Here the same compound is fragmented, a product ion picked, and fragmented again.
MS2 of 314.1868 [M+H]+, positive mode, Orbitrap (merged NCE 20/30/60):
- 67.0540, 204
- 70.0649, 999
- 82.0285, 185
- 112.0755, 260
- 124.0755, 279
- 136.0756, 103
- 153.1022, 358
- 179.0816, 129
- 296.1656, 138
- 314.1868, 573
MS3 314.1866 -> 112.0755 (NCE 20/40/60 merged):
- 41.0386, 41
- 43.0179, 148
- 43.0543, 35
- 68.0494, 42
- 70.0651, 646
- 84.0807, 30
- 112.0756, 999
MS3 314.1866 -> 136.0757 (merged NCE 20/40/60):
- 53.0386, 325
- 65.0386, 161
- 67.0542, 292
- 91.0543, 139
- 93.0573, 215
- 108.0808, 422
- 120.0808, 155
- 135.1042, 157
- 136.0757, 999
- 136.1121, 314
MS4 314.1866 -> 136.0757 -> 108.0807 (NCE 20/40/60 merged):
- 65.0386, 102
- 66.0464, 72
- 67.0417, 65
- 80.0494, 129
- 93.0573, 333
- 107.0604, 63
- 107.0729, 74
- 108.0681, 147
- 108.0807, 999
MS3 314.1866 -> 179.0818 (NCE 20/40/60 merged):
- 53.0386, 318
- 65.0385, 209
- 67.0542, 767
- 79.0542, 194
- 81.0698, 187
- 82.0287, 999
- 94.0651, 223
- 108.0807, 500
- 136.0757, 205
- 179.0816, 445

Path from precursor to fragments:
C18H24N3O2+ -(C12H14N2O)-> C6H10NO+
C18H24N3O2+ -(C10H14N2O)-> C8H10NO+ -(CO)-> C7H10N+
C18H24N3O2+ -(C9H13N)-> C9H11N2O2+
Q: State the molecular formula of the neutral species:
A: C18H23N3O2
Q: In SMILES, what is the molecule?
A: Cc1cc(C)c(NC(=O)N2CCCC2c2cc(C)no2)c(C)c1
